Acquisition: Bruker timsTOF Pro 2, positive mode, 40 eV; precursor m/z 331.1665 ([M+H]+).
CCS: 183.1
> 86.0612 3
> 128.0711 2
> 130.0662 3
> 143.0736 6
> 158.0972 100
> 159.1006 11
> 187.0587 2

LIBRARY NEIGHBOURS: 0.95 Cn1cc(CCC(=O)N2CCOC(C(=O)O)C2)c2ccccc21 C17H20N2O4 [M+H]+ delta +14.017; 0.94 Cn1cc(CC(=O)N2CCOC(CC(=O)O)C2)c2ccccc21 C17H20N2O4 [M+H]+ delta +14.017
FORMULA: C18H22N2O4
DIAGNOSTIC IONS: 130.0662 = indolylmethyl (quinolinium)
SMILES: CCc1cccc2c(CC(=O)N3CCOC(CC(=O)O)C3)c[nH]c12
